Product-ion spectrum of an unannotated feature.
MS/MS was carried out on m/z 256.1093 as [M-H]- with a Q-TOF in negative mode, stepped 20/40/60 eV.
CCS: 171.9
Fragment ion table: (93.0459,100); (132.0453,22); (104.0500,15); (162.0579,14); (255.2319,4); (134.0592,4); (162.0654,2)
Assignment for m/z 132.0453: C8H6NO-
Identify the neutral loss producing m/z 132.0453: C6H8N2O
What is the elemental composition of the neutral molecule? C14H15N3O2
Contained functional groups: alcohol, urea, benzene ring, pyridine
Suggested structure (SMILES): O=C(Nc1ccncc1)NC(CO)c1ccccc1
